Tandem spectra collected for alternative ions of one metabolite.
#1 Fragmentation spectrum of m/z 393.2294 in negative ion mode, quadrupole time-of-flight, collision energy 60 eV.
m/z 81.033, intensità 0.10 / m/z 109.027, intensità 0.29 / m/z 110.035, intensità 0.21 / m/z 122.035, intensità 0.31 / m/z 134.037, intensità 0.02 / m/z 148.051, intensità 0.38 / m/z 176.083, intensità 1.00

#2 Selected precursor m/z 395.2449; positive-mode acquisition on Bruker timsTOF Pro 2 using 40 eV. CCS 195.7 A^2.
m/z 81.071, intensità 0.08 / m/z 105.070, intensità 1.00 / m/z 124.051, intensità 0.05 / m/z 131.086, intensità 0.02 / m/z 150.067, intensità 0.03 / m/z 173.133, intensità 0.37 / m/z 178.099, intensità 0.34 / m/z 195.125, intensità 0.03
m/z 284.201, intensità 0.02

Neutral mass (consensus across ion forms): 394.2367 from 393.2294 as [M-H]-; 394.2376 from 395.2449 as [M+H]+
From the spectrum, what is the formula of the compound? C23H30N4O2
Major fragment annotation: from the [M-H]- precursor, 176.083 C9H10N3O-; 148.051 C7H6N3O-; 122.035 C5H4N3O-; 110.035 C4H4N3O-; 81.033 C5H5O-
Structural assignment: Cc1cccc(C2(C(=O)NC3CCCN(c4ncc[nH]c4=O)C3)CCCCC2)c1
